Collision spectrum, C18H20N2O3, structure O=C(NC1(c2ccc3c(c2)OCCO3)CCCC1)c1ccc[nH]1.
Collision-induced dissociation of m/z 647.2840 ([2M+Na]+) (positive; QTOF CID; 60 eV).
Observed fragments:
67.0550 5
133.0379 47
149.0580 9
185.0702 16
203.1077 100
Collision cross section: 287.4
